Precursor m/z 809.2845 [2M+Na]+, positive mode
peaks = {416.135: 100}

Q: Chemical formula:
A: C17H23N5O4S
Q: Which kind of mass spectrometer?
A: Bruker timsTOF Pro 2
Q: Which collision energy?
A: stepped 20/40/60 eV
Q: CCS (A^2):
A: 285.0
